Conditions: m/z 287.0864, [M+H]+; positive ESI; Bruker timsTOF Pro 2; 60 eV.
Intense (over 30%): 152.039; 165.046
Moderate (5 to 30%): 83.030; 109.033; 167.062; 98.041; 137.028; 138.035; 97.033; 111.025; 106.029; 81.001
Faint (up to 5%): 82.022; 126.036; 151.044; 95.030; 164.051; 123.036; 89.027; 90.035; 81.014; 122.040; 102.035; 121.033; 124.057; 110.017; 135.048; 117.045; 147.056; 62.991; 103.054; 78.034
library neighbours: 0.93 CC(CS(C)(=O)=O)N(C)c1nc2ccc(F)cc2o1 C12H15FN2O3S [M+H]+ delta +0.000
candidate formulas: C12H15FN2O3S (+1.3 ppm), C12H13ClF2N4 (-1.9 ppm), C11H14N2O7 (-3.4 ppm), C9H14ClF3N4O (-5.9 ppm), C12H15F5S (-8.2 ppm); 45 CHNOPSFCl formulas within 10 ppm
formula: C12H15FN2O3S
fragments: 167.062 C8H8FN2O+, 165.046 C8H6FN2O+, 138.035 C7H5FNO+, 109.033 C3H9O2S+, 81.001 CH5O2S+
groups: sulfone, benzene ring, aryl fluoride
smiles: n1c(N(C)C(C)CS(C)(=O)=O)oc2cccc(F)c12
